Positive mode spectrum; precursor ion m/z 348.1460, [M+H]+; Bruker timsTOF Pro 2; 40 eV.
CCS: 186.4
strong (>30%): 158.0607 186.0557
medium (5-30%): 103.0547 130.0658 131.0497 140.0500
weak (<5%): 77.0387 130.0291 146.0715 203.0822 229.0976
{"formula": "C19H17N5O2", "smiles": "Cc1nc(-c2ccco2)ccc1C(=O)NCCNc1ncccc1C#N"}
